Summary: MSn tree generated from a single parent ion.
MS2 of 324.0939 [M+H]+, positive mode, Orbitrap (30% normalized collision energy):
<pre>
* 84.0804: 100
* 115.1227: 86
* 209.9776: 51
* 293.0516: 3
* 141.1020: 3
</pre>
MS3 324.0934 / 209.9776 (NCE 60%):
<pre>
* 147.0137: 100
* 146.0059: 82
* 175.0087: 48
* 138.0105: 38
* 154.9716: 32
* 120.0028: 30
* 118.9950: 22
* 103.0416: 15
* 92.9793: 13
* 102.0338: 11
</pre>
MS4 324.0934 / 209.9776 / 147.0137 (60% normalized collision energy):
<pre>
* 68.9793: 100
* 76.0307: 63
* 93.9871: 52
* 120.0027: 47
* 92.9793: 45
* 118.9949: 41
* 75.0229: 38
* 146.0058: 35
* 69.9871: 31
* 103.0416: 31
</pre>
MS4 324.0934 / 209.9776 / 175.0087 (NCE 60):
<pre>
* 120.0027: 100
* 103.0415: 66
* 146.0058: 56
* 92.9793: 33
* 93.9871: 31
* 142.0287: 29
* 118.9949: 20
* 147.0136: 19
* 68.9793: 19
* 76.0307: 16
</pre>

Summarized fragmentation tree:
C15H19ClN3OS+, minus C6H14N2 gives C9H5ClNOS+, minus CClO gives C8H5NS+
C15H19ClN3OS+, minus C6H14N2 gives C9H5ClNOS+, minus Cl gives C9H5NOS+
Formula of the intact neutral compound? C15H18ClN3OS. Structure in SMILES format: C1CCC(NC)CN1C(=O)c1c[nH]cc1-c1ccc(Cl)s1.
